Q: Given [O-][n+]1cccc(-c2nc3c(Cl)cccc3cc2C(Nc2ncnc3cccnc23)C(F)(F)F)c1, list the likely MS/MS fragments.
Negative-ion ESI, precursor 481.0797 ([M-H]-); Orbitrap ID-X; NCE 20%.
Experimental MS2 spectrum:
49.009 | 2%; 360.044 | 25%; 372.044 | 8%; 375.090 | 3%; 398.060 | 4%; 403.048 | 6%; 410.058 | 2%; 411.068 | 5%; 414.055 | 23%; 421.059 | 14% C23H10ClN6O-; 441.066 | 100% C23H11ClFN6O-; 461.073 | 4% C23H12ClF2N6O-; 481.078 | 12% C23H13ClF3N6O-
